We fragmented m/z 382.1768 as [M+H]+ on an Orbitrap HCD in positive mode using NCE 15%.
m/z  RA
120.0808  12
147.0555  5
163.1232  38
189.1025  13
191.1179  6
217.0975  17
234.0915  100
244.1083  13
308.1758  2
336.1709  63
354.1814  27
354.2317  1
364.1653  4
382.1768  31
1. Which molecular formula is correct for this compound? C21H23N3O4
2. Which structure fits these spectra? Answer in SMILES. CC(C)C1C(=O)Nc2ccccc2N1C(=O)NC(Cc1ccccc1)C(=O)O
